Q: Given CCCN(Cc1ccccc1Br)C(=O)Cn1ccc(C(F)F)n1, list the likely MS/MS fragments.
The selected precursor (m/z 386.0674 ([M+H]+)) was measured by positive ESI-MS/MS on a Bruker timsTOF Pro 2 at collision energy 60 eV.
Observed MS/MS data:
intense (30-100%): 89.039 [C7H5+]; 90.047; 168.965 [C7H6Br+]
